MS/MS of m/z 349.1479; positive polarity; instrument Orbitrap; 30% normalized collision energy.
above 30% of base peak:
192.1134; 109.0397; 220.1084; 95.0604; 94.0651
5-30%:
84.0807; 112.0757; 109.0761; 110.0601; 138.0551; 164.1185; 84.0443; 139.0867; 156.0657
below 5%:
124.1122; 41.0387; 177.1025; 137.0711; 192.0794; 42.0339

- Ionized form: [M+H]+
- Which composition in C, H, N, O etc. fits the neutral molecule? C17H18F2N4O2
- Substructure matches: urea, benzene ring, piperidine, aryl fluoride
- Structure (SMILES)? O=C(Nc1cc(F)ccc1F)N1CCCC(c2nc(C3CC3)no2)C1
